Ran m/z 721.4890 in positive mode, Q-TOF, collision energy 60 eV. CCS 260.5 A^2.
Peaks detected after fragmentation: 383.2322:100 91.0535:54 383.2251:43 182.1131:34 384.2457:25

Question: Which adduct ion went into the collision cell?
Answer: [2M+H]+
Question: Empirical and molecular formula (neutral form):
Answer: C21H32N2O3
Question: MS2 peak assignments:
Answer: 91.0535 C7H7+
Question: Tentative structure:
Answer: CCCOc1cccc(CCNC(=O)N2CCCC3(CCOCC3)C2)c1
